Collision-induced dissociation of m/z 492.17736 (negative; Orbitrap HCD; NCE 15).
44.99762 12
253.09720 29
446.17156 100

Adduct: [M+HCOO]-
Formula: C25H25N3O5
Fragments: 446.17156 C25H24N3O5-, 253.09720 C15H13N2O2-
Groups: lactam; methoxy; urea; benzene ring
Smiles: CCN1C(=O)c2cc(NC(=O)NCc3ccc(OC)c(OC)c3)ccc2Oc2ccccc21
